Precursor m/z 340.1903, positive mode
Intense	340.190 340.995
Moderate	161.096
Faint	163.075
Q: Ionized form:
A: [M+H]+
Q: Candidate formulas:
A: C21H25NO3 (-1.2 ppm), C14H25N7OS (-3.3 ppm), C15H31Cl2N3O (-4.1 ppm), C14H30FN3OS2 (+4.7 ppm); 17 CHNOPSFCl formulas within 5 ppm
Q: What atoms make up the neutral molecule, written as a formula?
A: C21H25NO3
Q: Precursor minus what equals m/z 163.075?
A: C11H15NO
Q: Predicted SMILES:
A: CCCc1cc2c(cc1NC(=O)c1ccc(C(C)(C)C)cc1)OCO2
Q: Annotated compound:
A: 4-tert-butyl-N-(6-propyl-1,3-benzodioxol-5-yl)benzamide
Q: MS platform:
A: Orbitrap ID-X
Q: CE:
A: 20% (normalized)
